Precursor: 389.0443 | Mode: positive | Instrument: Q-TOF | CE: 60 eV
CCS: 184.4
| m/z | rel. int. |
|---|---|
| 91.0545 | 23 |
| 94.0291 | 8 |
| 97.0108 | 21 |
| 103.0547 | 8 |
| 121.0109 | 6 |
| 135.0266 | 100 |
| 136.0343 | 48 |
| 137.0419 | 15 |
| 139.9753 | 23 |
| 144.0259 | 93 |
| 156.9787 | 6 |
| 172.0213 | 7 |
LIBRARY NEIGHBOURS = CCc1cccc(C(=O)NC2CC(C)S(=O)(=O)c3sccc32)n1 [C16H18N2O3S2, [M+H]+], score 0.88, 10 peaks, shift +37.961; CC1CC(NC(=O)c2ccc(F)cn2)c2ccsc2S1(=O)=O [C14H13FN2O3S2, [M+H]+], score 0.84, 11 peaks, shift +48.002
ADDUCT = [M+H]+
FORMULA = C15H14F2N2O4S2
FRAGMENTS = 144.0259 C6H4F2NO+; 139.9753 C6H4S2+; 136.0343 C8H8S+; 135.0266 C8H7S+; 97.0108 C5H5S+
SMILES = CC1CC(NC(=O)c2ccc(OC(F)F)cn2)c2ccsc2S1(=O)=O
